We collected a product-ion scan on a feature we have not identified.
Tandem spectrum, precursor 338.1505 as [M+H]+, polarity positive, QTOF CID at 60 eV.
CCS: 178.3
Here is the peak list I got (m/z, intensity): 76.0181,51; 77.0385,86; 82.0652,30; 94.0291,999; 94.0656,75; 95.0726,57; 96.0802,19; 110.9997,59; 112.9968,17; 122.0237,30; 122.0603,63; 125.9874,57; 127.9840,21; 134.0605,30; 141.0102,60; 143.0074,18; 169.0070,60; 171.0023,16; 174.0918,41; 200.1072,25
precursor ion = C19H20N3O3+
fragments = 95.0726 C6H9N+; 94.0656 C6H8N+; 94.0291 C5H4NO+; 77.0385 C6H5+; 76.0181 C5H2N+
formula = C19H19N3O3
smiles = Cc1cccc2nc(C3CCN(C(=O)c4ccc(O)cn4)CC3)oc12
name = 6-[4-(7-methyl-1,3-benzoxazol-2-yl)piperidine-1-carbonyl]pyridin-3-ol
